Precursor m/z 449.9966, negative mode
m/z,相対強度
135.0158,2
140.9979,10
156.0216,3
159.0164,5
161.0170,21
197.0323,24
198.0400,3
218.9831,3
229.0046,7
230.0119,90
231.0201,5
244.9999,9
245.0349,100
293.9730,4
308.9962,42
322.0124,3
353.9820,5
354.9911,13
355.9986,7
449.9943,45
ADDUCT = [M-H]-
CANDIDATE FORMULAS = C16H13ClF3N3O3S2 (0.0 ppm), C13H12Cl2FN7O4S (+1.4 ppm), C17H9ClF2N5O4P (-2.2 ppm), C9H16Cl2F4N5O3PS (+3.1 ppm); 175 CHNOPSFCl formulas within 5 ppm
FORMULA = C16H13ClF3N3O3S2
CLASS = Benzenoids > Benzene and substituted derivatives > Sulfanilides
SMILES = O=S(=O)(Nc1cc(Cl)ccc1OC)c1cc(-c2cc(C(F)(F)F)[nH]n2)sc1C
INSTRUMENT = Orbitrap ID-X
COLLISION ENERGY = merged NCE 20/30/45/60
